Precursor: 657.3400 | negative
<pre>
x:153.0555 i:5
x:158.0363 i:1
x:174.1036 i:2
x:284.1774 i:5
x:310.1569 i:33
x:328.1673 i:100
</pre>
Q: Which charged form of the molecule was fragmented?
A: [2M-H]-
Q: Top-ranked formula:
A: C18H23N3O3
Q: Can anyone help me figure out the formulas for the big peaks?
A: 328.1673 C18H22N3O3-, 310.1569 C18H20N3O2-, 284.1774 C17H22N3O-, 153.0555 C8H9O3-
Q: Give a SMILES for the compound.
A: CC(C)n1cc2cc(NC(=O)C3CCC(C(=O)O)CC3)ccc2n1
Q: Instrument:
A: Bruker timsTOF Pro 2
Q: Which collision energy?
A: 20/40/60 eV combined
Q: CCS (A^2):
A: 271.8
